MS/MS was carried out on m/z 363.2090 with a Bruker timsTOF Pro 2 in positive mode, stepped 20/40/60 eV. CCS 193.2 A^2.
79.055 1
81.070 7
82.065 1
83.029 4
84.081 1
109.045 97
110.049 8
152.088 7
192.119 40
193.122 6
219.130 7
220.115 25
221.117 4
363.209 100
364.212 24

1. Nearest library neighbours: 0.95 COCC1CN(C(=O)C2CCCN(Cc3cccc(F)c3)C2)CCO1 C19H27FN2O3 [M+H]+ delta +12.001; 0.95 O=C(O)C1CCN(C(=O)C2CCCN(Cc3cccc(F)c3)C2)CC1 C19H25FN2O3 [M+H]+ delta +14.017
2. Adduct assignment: [M+H]+
3. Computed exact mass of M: 362.2006
4. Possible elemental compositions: C20H27FN2O3 (+3.2 ppm), C10H25F3N8O3 (+4.3 ppm), C20H30ClF3 (+8.0 ppm); 43 CHNOPSFCl formulas within 10 ppm
5. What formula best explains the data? C20H27FN2O3
6. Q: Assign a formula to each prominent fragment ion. 220.115 C13H15FNO+, 192.119 C12H15FN+, 109.045 C7H6F+
7. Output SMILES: O=C(O)C1CCC(NC(=O)C2CCCN(Cc3cccc(F)c3)C2)CC1
